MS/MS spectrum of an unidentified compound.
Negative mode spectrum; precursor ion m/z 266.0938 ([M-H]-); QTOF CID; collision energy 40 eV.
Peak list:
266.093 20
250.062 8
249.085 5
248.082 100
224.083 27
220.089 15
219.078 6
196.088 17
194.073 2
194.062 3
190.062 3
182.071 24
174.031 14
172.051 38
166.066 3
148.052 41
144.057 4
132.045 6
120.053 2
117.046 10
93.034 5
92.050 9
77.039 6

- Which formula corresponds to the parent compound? C15H13N3O2
- Structure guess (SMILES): CC(=O)Nc1cc(-c2ccoc2)nn1-c1ccccc1
